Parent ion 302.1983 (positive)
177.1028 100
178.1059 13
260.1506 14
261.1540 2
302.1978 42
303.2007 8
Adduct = [M+H]+
Formula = C16H23N5O
Fragments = 260.1506 C13H18N5O+, 177.1028 C10H13N2O+
Name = 3-cyclohexyl-N-[1-(propan-2-yl)-1H-pyrazol-4-yl]-1H-pyrazole-5-carboxamide
Smiles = C1CCCC(c2cc(C(=O)Nc3cnn(C(C)C)c3)n[nH]2)C1
Instrument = Bruker timsTOF Pro 2
Collision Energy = 20/40/60 eV combined
Ccs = 185.5
